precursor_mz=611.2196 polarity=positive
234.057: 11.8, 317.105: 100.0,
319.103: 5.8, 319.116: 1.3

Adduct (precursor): [2M+Na]+. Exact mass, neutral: 294.1150. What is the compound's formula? C13H18N4O2S. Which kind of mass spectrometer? Bruker timsTOF Pro 2. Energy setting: 20/40/60 eV combined. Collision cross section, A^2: 244.9.
